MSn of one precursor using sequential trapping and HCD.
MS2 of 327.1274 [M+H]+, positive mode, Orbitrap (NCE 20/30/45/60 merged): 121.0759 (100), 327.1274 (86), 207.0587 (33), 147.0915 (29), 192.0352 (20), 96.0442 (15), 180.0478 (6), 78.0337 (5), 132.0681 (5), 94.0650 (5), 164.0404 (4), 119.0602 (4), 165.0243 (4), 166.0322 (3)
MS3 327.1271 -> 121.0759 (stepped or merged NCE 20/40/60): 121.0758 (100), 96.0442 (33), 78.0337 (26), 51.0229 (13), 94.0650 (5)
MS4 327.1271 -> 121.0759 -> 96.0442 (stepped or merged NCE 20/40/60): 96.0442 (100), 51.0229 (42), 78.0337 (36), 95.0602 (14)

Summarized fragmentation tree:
C17H19N4OS+ -(C10H10N2OS)-> C7H9N2+
- From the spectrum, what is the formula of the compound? C17H18N4OS
- Compound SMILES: COc1ccc2sc(N3CCN(c4ccccn4)CC3)nc2c1
